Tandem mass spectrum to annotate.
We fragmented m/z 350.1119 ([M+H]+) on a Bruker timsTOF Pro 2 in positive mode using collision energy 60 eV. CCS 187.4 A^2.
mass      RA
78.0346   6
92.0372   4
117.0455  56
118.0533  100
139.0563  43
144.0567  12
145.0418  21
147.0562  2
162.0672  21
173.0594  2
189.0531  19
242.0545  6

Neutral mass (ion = [M+H]+): 350.1119 - 1.0073 = 349.1046 Da.
A 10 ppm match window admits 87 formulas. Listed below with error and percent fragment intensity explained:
C12H12FN9O3 -0.3 ppm, 100%
C10H14F3N9S +0.4 ppm, 100%
C14H15F4N3O3 -0.9 ppm, 100%
C13H16N7O3P -1.7 ppm, 100%
C17H14F3N3O2 +2.3 ppm, 100%
Coverage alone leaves C17H14F3N3O2 and C12H12FN9O3 tied. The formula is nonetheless C17H14F3N3O2 (+2.3 ppm, RDBE 11).
My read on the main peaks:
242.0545 C10H7F3N3O+, loss of C7H8O
189.0531 C9H8F3O+, loss of C8H7N3O
Substructure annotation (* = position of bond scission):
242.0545 *C(NC(=O)c1ccc2nccn2c1)C(F)(F)F
189.0531 *C(c1ccc(OC)cc1)C(F)(F)F
Taken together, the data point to c1cc(C(=O)NC(c2ccc(OC)cc2)C(F)(F)F)cn2ccnc12 (C17H14F3N3O2).
